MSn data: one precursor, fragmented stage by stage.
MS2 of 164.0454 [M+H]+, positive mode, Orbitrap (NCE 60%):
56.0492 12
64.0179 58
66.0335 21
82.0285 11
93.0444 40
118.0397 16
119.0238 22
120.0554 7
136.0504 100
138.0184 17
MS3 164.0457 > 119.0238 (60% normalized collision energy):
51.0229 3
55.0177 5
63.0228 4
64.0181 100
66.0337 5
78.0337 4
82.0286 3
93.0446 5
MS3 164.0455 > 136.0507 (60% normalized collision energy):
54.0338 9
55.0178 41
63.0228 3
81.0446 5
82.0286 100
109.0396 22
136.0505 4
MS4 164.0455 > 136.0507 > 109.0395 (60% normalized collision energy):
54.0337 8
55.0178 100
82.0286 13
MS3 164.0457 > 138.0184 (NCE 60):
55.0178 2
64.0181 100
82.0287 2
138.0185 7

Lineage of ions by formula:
C7H6N3O2+ -(CH3NO)-> C6H3N2O+
C7H6N3O2+ -(CO)-> C6H6N3O+ -(CHN)-> C5H5N2O+
Provide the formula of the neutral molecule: C7H5N3O2
Identify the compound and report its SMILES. O=C(O)c1ccc2nncn2c1
